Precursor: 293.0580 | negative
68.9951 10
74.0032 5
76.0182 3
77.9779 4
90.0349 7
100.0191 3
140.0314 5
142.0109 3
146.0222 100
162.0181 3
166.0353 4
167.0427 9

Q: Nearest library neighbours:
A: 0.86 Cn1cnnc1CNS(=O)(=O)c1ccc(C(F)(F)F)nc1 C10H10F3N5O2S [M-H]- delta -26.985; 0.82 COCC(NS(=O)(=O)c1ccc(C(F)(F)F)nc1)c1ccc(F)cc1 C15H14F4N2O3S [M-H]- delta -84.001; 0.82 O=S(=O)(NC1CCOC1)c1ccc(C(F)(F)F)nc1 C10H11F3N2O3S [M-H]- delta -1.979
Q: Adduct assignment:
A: [M-H]-
Q: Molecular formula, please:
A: C11H13F3N2O2S
Q: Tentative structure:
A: CC1CC(NS(=O)(=O)c2ccc(C(F)(F)F)nc2)C1
Q: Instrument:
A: Bruker timsTOF Pro 2
Q: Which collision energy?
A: 60 eV
Q: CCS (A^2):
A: 159.5
